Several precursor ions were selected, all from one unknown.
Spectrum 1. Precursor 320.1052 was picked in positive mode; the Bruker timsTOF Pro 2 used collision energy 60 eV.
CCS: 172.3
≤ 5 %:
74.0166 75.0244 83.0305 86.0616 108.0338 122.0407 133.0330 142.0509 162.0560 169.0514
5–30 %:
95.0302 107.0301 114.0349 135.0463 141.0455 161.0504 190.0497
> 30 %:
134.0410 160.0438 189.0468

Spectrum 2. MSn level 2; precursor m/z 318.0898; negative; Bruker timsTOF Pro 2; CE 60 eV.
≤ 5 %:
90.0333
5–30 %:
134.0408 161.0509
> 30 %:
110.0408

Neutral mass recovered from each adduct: 319.0979 from 320.1052 as [M+H]+, 319.0971 from 318.0898 as [M-H]-.
Give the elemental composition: C15H14FN3O4. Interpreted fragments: from the [M+H]+ precursor, 189.0468 C10H6FN2O+; 160.0438 C9H5FN2+; 95.0302 C6H4F+. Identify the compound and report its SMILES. O=C(O)C1COCCN1C(=O)c1ccn(-c2ccc(F)cc2)n1.
